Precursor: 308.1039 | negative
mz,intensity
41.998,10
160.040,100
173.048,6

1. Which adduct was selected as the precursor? [M-H]-
2. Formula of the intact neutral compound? C17H15N3O3
3. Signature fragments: 41.998 = cyanate
4. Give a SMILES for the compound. Cc1ccc2c(c1)C(=O)N(C(C)C(=O)Nc1cccnc1)C2=O
5. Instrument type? Orbitrap ID-X
6. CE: 60% (normalized)
